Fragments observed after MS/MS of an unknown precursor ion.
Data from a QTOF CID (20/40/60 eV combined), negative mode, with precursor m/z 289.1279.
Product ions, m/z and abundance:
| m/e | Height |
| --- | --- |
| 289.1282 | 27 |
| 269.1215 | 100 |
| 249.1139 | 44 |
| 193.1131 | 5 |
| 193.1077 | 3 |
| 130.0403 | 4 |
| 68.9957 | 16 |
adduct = [M-H]-
formula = C12H17F3N4O
smiles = CC(C)C(=O)NCc1nnc2n1CC(C(F)(F)F)CC2
